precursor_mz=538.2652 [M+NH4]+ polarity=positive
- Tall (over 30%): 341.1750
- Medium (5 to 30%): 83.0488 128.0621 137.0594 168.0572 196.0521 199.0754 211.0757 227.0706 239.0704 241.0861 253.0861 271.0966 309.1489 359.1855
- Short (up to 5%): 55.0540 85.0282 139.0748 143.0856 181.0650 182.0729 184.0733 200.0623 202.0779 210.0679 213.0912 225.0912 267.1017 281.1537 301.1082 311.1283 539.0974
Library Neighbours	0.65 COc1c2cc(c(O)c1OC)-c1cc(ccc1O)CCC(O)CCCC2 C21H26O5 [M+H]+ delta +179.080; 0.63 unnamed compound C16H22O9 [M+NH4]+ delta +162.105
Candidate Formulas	C27H27F3N8 (+0.6 ppm), C27H36O10 (+1.0 ppm), C29H33FN4O2S (+1.1 ppm), C16H38ClFN10O2S2 (+4.0 ppm), C31H31F3N2O2 (-4.6 ppm); 157 CHNOPSFCl formulas within 5 ppm
Formula	C27H36O10
Fragments	359.1855 C21H27O5+; 341.1750 C21H25O4+; 309.1489 C20H21O3+
Np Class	Shikimates and Phenylpropanoids / Diarylheptanoids
Name	Myricanol-15-glucoside
Smiles	COc1c2cc(c(OC3OC(CO)C(O)C(O)C3O)c1OC)CCCCC(O)CCc1ccc(O)c-2c1
Instrument	Orbitrap ID-X, MSn scans merged into one pseudo-MS2
Collision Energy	stepped or merged NCE 20/30/40/60
